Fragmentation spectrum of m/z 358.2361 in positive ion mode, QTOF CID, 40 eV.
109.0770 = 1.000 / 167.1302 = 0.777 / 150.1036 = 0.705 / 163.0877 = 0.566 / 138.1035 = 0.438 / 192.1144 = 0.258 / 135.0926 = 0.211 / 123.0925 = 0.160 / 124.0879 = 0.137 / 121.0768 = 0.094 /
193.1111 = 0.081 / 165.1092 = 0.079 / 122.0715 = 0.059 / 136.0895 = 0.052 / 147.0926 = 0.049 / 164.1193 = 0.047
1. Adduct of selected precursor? [M+H]+
2. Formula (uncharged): C18H27N7O
3. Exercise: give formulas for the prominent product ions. 192.1144 C10H14N3O+; 167.1302 C8H15N4+; 163.0877 C9H11N2O+; 150.1036 C8H12N3+; 138.1035 C7H12N3+; 135.0926 C8H11N2+; 123.0925 C7H11N2+; 109.0770 C6H9N2+
4. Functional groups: amide; secondary amine; piperazine; pyrrolidine; pyrazole
5. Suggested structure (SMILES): Cc1c(C2CNCC2C(=O)N2CCN(c3cnn(C)c3)CC2)cnn1C
